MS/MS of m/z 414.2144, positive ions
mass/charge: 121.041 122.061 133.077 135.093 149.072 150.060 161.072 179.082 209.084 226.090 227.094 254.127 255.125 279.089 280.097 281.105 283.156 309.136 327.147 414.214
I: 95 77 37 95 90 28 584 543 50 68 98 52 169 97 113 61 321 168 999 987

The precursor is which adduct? [M+H]+
Best-fit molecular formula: C21H27N5O4
Elemental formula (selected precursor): C21H28N5O4+
Which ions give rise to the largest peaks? 327.147 C17H19N4O3+; 283.156 C16H19N4O+; 255.125 C14H15N4O+; 179.082 C9H11N2O2+; 161.072 C9H9N2O+
Write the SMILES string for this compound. CCOc1cccnc1C(=O)NCC1CCn2ncc(C(=O)N3CCOCC3)c2C1
Instrument: Bruker timsTOF Pro 2
CE: 20/40/60 eV combined
CCS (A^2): 192.7
